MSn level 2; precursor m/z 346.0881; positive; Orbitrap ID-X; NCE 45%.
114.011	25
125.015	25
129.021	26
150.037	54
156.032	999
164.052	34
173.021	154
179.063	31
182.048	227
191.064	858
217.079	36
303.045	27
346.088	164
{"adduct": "[M+H]+", "candidate_formulas": "C8H20ClN7O2S2 (-0.1 ppm), C10H17F2N3O6S (+0.6 ppm), C11H21FNO6PS (-0.9 ppm), C16H16ClN5S (-1.9 ppm), C16H13ClFN5O (+4.5 ppm); 44 CHNOPSFCl formulas within 5 ppm", "formula": "C16H16ClN5S", "fragments": "217.079 C12H13N2S+, 191.064 C10H11N2S+, 182.048 C8H9ClN3+, 156.032 C6H7ClN3+, 150.037 C8H8NS+", "rdbe": "11", "smiles": "Cc1cccc2sc(N3CCN(c4ncc(Cl)cn4)CC3)nc12"}
